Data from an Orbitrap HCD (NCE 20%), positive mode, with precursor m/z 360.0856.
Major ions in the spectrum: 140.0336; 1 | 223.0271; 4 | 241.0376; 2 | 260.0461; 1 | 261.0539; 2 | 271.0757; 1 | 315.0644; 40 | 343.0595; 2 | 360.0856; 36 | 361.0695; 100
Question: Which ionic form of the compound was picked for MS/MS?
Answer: [M+H]+
Question: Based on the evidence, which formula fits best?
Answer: C16H14ClN5O3
Question: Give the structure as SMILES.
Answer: NC(=O)c1ccc(NC(=O)c2ccc(Cl)c(N3CCNC3=O)c2)cn1
